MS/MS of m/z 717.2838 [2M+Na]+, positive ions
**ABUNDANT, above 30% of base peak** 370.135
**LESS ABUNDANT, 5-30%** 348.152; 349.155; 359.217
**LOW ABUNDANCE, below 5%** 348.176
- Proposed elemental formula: C15H20F3N3O3
- RDB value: 6
- Which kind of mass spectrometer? Bruker timsTOF Pro 2
- Collision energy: 20 eV
- CCS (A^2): 244.8
